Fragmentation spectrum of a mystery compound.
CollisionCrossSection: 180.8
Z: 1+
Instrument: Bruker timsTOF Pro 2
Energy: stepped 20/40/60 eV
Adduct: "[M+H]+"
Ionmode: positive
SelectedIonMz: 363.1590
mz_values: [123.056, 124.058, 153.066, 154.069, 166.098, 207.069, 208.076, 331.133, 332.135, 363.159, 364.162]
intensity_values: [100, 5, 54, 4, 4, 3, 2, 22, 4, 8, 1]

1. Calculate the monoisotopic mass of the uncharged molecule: 362.1510
2. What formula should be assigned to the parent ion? C18H24ClN4O2+
3. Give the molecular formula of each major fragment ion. 331.133 C17H20ClN4O+; 166.098 C8H12N3O+; 153.066 C7H9N2O2+; 123.056 C6H7N2O+
4. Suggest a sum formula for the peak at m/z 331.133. C17H20ClN4O+
5. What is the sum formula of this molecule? C18H23ClN4O2
6. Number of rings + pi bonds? 9
7. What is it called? 1-(2-chlorophenyl)-4-[3-(methoxymethyl)-1-methyl-1H-pyrazole-4-carbonyl]-1,4-diazepane
8. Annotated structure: O(C)Cc1nn(C)cc1C(=O)N1CCCN(c2ccccc2Cl)CC1
